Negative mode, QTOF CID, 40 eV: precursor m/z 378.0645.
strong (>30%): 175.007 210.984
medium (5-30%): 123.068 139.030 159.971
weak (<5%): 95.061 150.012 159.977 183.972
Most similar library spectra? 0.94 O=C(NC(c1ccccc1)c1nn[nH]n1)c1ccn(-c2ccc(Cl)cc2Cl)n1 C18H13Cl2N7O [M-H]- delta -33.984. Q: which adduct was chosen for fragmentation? [M-H]-. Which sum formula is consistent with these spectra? C15H15Cl2N7O. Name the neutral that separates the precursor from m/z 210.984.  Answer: C6H9N5O. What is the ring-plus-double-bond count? 11. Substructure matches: amide; benzene ring; pyrazole; aryl chloride. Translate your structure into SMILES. n1nn[nH]c1C(CCC)NC(=O)c1ccn(-c2ccc(Cl)cc2Cl)n1.
